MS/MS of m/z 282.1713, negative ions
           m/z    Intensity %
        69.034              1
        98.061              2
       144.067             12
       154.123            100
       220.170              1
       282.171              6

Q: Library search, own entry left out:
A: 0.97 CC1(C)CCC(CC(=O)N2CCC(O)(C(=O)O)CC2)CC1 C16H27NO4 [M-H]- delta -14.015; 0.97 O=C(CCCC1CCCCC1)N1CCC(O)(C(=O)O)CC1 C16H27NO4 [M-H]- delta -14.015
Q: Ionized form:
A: [M-H]-
Q: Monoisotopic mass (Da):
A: 283.1784
Q: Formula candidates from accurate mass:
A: C15H25NO4 (+0.8 ppm), C13H27F2NOS (+1.5 ppm), C8H25N7O2S (-1.7 ppm), C12H26FNO5 (-3.3 ppm), C16H21N5 (-4.0 ppm); 11 CHNOPSFCl formulas within 10 ppm
Q: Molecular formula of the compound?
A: C15H25NO4
Q: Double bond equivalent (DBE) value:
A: 4
Q: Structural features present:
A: carboxylic acid, amide, alcohol, piperidine
Q: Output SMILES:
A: O=C(CC1CCCCCC1)N1CCC(O)(C(=O)O)CC1
Q: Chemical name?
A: 1-(2-cycloheptylacetyl)-4-hydroxypiperidine-4-carboxylic acid
Q: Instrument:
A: Bruker timsTOF Pro 2
Q: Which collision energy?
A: 40 eV
Q: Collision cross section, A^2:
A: 177.2
